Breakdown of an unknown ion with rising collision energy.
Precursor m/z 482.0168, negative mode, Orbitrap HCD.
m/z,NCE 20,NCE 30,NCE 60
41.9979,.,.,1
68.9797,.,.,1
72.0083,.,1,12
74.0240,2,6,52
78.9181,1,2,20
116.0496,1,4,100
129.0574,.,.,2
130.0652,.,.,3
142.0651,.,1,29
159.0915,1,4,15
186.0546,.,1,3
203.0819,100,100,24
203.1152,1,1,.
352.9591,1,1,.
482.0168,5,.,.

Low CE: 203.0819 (C11H11N2O2-) most intense. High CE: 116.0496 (C8H6N-) most intense.
Adduct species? [M-H]-. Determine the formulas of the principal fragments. 203.0819 C11H11N2O2-; 159.0915 C10H11N2-; 116.0496 C8H6N-; 78.9181 Br-; 74.0240 C2H4NO2-; 72.0083 C2H2NO2-. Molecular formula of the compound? C22H18BrN3O3S. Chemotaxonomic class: Organic acids and derivatives / Carboxylic acids and derivatives. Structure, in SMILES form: O=C(Cc1csc(-c2cccc(Br)c2)n1)NC(Cc1c[nH]c2ccccc12)C(=O)O. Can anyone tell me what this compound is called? (2S)-2-{2-[2-(3-bromophenyl)-1,3-thiazol-4-yl]acetamido}-3-(1H-indol-3-yl)propanoic acid.
